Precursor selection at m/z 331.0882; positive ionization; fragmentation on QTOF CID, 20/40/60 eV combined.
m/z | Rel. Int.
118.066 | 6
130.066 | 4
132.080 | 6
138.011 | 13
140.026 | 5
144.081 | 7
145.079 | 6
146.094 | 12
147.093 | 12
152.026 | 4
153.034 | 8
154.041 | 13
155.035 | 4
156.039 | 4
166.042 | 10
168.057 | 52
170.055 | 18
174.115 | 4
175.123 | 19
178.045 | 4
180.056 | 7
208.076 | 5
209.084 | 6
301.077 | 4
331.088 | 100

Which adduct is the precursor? [M+H]+
Give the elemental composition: C14H19ClN2O3S
Proposed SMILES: O=S(=O)(C1COC1)N1CCCN(c2ccccc2Cl)CC1
